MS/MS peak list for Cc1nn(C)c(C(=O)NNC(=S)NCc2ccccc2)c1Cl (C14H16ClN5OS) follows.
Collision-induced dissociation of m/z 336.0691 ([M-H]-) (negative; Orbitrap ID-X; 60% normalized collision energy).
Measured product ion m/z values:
Dominant (>30%) at m/z 187.038,129.022,87.995,71.978,57.009.
Intermediate (5-30%) at m/z 173.030,57.975,41.998.
Minor (<5%) at m/z 140.001,131.061,72.972,52.019.
